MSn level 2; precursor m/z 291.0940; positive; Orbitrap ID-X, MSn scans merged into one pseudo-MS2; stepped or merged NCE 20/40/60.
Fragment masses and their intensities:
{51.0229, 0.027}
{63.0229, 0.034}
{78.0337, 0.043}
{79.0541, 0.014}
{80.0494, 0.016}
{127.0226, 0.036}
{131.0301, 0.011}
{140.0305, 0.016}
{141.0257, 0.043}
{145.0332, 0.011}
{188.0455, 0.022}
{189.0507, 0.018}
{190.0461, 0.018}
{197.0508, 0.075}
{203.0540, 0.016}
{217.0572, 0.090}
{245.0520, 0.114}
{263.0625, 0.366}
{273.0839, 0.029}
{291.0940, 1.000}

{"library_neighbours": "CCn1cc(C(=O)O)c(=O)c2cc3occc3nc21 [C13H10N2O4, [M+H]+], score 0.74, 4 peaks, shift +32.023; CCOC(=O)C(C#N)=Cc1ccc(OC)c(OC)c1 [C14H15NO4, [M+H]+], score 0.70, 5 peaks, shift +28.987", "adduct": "[M+H]+", "formula": "C15H12F2N2O2", "fragments": "263.0625 C13H9F2N2O2+, 245.0520 C13H7F2N2O+, 217.0572 C12H7F2N2+, 197.0508 C12H6FN2+", "smiles": "c1(F)ccc(-n2nc(C(=O)O)c3c2C2CCC3C2)c(F)c1"}
